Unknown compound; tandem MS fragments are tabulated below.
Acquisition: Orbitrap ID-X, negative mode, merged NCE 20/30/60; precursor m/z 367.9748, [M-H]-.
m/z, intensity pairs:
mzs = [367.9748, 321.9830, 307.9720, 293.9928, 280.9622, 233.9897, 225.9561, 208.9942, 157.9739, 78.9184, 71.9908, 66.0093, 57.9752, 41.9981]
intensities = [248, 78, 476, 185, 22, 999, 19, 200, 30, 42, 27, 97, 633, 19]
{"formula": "C14H12ClN3OS3", "smiles": "O=C(CSC1=NCCS1)Nc1nc(-c2ccc(Cl)cc2)cs1"}
